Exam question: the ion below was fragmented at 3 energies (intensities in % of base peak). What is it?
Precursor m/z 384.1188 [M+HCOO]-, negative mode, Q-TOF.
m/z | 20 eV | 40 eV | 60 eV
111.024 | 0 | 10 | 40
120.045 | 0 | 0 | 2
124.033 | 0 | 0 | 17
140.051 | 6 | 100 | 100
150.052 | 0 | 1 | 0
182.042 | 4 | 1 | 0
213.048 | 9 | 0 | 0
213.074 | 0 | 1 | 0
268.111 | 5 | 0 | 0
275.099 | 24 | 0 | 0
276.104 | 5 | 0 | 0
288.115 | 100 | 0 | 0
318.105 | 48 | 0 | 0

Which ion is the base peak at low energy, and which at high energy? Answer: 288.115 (C15H15FN3O2-) and 140.051 (C7H7FNO-), respectively.
FRAGMENTS	318.105 C16H14F2N3O2-; 288.115 C15H15FN3O2-; 140.051 C7H7FNO-
FORMULA	C16H16F3N3O2
SMILES	Cc1ccncc1CNC(=O)NCc1c(F)cccc1OC(F)F
